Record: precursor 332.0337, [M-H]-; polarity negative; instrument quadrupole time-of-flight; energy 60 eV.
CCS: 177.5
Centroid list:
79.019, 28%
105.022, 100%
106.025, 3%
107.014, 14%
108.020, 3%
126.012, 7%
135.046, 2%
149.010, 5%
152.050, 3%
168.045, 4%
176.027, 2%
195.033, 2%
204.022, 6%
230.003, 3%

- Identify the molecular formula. C16H12ClNO5
- Which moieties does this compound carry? carboxylic acid; amide; benzene ring; aryl chloride
- Structural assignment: O=C(Nc1cc(Cl)ccc1C(=O)O)c1ccc2c(c1)OCCO2
